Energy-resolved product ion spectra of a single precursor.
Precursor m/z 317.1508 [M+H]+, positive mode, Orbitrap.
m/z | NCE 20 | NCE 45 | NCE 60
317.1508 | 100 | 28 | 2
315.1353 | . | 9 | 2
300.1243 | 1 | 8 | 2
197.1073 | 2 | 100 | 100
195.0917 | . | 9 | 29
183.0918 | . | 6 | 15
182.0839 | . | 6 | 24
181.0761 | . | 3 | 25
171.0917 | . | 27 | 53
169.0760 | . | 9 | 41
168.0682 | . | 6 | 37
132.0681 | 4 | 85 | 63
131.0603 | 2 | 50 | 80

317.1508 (C18H17N6+) is most intense at low collision energy but is overtaken by 197.1073 (C13H13N2+) at high collision energy.
Fragment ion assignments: 197.1073 C13H13N2+, 195.0917 C13H11N2+, 183.0918 C12H11N2+, 182.0839 C12H10N2+, 181.0761 C12H9N2+, 171.0917 C11H11N2+, 169.0760 C11H9N2+, 168.0682 C11H8N2+. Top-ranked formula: C18H16N6. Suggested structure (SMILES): N#Cc1ccnc(N2CCC(c3ccc4cccnc4n3)CC2)n1. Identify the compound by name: 2-[4-(1,8-naphthyridin-2-yl)piperidin-1-yl]pyrimidine-4-carbonitrile.
